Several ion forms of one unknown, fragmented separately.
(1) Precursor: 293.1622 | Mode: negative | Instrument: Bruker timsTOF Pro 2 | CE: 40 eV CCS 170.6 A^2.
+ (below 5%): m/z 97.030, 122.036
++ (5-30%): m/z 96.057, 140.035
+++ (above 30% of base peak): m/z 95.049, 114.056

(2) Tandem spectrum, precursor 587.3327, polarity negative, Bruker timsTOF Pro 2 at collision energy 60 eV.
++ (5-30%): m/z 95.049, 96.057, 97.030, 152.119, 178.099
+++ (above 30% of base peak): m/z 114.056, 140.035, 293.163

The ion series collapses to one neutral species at 294.1695 from 293.1622 as [M-H]-; 294.1700 from 587.3327 as [2M-H]-.
- Formula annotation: C14H22N4O3
- What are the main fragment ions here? from the [2M-H]- precursor, 293.163 C14H21N4O3-; 152.119 C8H14N3-; 140.035 C6H6NO3-; 114.056 C5H8NO2-; 97.030 C5H5O2-
- Any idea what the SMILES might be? CCCCn1ncc(NC(=O)NC2CC(C(=O)O)C2)c1C
